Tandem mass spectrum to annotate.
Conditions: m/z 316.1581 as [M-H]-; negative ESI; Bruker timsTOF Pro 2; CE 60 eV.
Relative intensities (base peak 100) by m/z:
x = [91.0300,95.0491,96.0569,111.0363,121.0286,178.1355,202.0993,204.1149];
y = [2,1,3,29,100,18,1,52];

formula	C16H20FN5O
smiles	O=C(Nc1cncc(F)c1)Nc1cc(CC2CCCCC2)n[nH]1
